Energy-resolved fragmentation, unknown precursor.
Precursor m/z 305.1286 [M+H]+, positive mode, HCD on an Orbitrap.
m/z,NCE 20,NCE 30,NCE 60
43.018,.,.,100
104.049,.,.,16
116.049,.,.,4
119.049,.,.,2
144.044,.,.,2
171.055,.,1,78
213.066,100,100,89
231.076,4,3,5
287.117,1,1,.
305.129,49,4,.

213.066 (C12H9N2O2+) is most intense at low collision energy but is overtaken by 43.018 (C2H3O+) at high collision energy.
Interpreted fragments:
213.066 C12H9N2O2+, 171.055 C10H7N2O+, 43.018 C2H3O+
Determine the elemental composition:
C19H16N2O2
Proposed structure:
CC(=O)c1nn(-c2ccccc2)cc1C(=O)c1ccc(C)cc1
